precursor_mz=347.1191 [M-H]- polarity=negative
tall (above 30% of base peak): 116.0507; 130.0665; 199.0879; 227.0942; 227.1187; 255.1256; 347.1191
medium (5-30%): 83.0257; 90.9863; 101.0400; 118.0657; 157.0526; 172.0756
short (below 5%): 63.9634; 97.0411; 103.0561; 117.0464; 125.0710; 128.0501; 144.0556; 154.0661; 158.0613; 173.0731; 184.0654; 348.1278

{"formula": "C16H20N4O3S", "fragments": "255.1256 C14H15N4O-; 227.0942 C12H11N4O-; 90.9863 C2H3O2S-", "smiles": "CC1(C)CN(C(=O)Cn2cc(-c3ccccc3)nn2)CCS1(=O)=O", "name": "2,2-dimethyl-4-[2-(4-phenyl-1H-1,2,3-triazol-1-yl)acetyl]-1lambda6-thiomorpholine-1,1-dione", "instrument": "Bruker timsTOF Pro 2", "collision_energy": "20/40/60 eV combined", "ccs": "186.8"}
